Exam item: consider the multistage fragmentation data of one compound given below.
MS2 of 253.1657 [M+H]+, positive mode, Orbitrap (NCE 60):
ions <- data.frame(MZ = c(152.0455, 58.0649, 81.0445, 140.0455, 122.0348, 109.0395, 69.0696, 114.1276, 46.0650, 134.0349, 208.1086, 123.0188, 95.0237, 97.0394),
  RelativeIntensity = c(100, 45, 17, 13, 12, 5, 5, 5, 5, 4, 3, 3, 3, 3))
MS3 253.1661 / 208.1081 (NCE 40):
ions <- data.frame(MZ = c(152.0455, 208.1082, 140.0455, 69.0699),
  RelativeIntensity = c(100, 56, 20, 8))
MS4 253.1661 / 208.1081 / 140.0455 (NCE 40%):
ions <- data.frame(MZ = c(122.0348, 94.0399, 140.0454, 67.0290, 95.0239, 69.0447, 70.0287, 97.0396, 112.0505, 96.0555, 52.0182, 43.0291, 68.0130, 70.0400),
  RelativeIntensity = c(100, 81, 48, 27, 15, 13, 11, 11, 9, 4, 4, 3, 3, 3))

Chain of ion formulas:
C12H21N4O2+, minus C2H7N gives C10H14N3O2+, minus C5H8 gives C5H6N3O2+
What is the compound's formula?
C12H20N4O2
SMILES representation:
CN(C)CC(C)(C)CNc1ncc(C(=O)O)cn1
